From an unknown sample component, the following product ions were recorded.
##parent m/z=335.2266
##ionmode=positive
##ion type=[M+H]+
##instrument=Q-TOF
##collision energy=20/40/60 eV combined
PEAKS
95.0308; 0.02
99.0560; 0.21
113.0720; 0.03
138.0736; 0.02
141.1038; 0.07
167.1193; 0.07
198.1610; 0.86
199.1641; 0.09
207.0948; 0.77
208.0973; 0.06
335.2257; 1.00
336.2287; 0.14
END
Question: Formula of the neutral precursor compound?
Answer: C15H28F2N4O2
Question: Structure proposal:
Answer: CN1CCN(CCNC(=O)N2CC(OCC(F)F)C2)CC1(C)C
Question: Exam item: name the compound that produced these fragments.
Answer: 3-(2,2-difluoroethoxy)-N-[2-(3,3,4-trimethylpiperazin-1-yl)ethyl]azetidine-1-carboxamide
